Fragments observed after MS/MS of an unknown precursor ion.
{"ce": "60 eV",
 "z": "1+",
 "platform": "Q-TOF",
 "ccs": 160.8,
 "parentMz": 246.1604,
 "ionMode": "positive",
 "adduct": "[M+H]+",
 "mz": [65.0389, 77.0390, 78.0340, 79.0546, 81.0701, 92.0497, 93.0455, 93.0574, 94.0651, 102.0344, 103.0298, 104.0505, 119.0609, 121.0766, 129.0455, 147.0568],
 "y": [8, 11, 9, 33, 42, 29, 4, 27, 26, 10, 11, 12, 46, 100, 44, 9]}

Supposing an [M+H]+ ion, M works out to 246.1604 - 1.0073 = 245.1531 Da.
Got 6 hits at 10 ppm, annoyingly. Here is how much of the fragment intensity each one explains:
C14H19N3O +1.3 ppm, 100%
C11H20FN3O2 -3.4 ppm, 32%
C12H24NO2P -5.5 ppm, 35%
C7H16FN9 +7.6 ppm, 79%
Assigning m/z 147.0568 as C8H7N2O+ works for C14H19N3O; the same peak has no subformula in C7H16FN9.
Best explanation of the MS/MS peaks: C14H19N3O (+1.3 ppm, RDBE 7).
Annotated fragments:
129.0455 C8H5N2+, loss of C6H15NO
121.0766 C7H9N2+, loss of C7H11NO
119.0609 C7H7N2+, loss of C7H13NO
81.0701 C6H9+, loss of C8H11N3O
79.0546 C6H7+, loss of C8H13N3O
Assigned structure NC1CCCC(C(=O)N2CCc3ccncc32)C1; molecular formula C14H19N3O.
